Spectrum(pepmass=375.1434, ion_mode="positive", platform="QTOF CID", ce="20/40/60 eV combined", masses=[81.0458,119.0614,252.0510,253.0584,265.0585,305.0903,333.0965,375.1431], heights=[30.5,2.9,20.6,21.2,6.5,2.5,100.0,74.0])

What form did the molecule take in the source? [M+H]+. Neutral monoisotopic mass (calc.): 374.1354. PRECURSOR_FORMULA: C19H18F3N4O+. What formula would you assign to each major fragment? 333.0965 C16H12F3N4O+; 253.0584 C12H8F3N2O+; 252.0510 C12H7F3N2O+. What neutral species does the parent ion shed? C3H6 (propene) to 333.0965. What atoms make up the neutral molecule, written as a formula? C19H17F3N4O. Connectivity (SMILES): CC(C)n1nccc1C=C1CCn2c1nc1cc(C(F)(F)F)ccc1c2=O.
